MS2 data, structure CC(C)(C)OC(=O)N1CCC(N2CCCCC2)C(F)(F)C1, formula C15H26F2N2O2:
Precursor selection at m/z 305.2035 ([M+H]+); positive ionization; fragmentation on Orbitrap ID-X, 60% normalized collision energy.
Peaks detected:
5–30 %: m/z 53.0383 [C4H5+]; 57.0696 [C4H9+]; 84.0804 [C5H10N+]; 86.0960 [C5H12N+]; 91.0350 [C4H5F2+]; 102.0709 [C5H9FN+]; 112.1117 [C7H14N+]; 124.1119 [C8H14N+]; 142.1028 [C8H13FN+]; 165.1385 [C10H17N2+]; 185.1448 [C10H18FN2+]; 249.1410 [C11H19F2N2O2+]
> 30 %: m/z 73.0444 [C4H6F+]; 100.0553 [C5H7FN+]; 120.0616 [C5H8F2N+]; 205.1510 [C10H19F2N2+]
